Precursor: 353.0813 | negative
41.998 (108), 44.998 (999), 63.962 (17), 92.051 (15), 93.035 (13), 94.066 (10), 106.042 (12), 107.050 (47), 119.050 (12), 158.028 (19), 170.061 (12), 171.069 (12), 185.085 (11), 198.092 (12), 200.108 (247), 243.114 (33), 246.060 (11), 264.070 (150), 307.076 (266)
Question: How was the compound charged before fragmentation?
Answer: [M+HCOO]-
Question: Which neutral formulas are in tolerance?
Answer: C14H16N2O4S (+0.1 ppm), C12H18F2N2OS2 (+0.8 ppm), C10H19ClF2O6 (-2.4 ppm), C15H9FN6O (+3.0 ppm), C6H16Cl2F2N8 (-3.9 ppm); 33 CHNOPSFCl formulas within 5 ppm
Question: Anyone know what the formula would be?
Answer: C14H16N2O4S
Question: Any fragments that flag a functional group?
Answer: 41.998 = cyanate
Question: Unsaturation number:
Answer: 8
Question: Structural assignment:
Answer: CN1C(=O)NC2c3ccccc3OC13CCCS(=O)(=O)C23
Question: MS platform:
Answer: Orbitrap ID-X, MSn scans merged into one pseudo-MS2
Question: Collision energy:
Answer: stepped or merged NCE 15/20/40/60
